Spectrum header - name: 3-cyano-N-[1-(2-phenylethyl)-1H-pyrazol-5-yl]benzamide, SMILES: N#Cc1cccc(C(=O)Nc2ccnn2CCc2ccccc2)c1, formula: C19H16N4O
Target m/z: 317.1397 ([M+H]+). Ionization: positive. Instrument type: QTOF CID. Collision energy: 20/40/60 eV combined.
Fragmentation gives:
**Major (above 30% of base peak)** 105.0703
**Moderate (5-30%)** 77.0386,79.0542,103.0546,317.1400
**Minor (below 5%)** 195.0671
CCS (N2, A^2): 177.0
